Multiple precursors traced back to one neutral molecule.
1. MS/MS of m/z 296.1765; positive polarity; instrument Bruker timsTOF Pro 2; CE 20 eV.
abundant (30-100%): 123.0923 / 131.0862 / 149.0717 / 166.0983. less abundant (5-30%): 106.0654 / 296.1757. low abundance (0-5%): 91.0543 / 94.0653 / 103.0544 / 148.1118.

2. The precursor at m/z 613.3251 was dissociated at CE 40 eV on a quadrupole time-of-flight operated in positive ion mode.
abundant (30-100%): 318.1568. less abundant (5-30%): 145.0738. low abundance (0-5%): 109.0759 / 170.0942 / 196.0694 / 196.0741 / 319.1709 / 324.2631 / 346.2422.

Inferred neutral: 295.1692 from 296.1765 as [M+H]+, 295.1679 from 613.3251 as [2M+Na]+
- Formula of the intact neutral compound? C18H21N3O
- Which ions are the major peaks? from the [2M+Na]+ precursor, 318.1568 C18H21N3NaO+, 196.0741 C11H11NNaO+, 145.0738 C7H10N2Na+
- SMILES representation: O=C(NCCc1ccccn1)NC1(c2ccccc2)CCC1
